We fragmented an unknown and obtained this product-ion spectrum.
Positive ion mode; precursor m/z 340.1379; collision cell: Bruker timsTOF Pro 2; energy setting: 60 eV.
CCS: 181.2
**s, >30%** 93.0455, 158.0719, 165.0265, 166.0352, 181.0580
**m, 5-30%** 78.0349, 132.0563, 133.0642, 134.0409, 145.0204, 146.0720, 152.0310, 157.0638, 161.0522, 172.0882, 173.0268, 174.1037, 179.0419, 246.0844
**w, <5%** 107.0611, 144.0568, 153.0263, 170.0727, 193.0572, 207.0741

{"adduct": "[M+H]+", "neutral_mass": "339.1296", "precursor_ion": "C18H16F2N5+", "fragments": "181.0580 C9H7F2N2+, 166.0352 C8H4F2N2+, 165.0265 C8H3F2N2+, 158.0719 C9H8N3+, 133.0642 C7H7N3+", "formula": "C18H15F2N5", "rdbe": "13", "groups": "aniline nitrogen; nitrile; benzene ring; pyridine; piperidine; aryl fluoride", "smiles": "N#Cc1cc(F)c(N2CCCC(c3nnc4ccccn34)C2)c(F)c1"}
